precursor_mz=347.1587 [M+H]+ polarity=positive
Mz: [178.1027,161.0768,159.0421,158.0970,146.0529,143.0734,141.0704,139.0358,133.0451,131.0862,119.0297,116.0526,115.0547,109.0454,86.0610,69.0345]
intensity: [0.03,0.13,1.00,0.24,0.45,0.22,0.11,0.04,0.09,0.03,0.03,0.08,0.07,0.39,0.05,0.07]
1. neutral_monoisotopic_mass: 346.1504
2. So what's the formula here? C16H21F3N2O3
3. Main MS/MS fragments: 159.0421 C8H6F3+; 133.0451 C9H6F+; 69.0345 C4H5O+
4. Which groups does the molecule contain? alcohol; urea; benzene ring; trifluoromethyl
5. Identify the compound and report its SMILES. CC(NC(=O)NC1COCC1O)C(C)c1ccccc1C(F)(F)F
6. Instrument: Bruker timsTOF Pro 2
7. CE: 60 eV
8. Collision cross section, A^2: 172.6
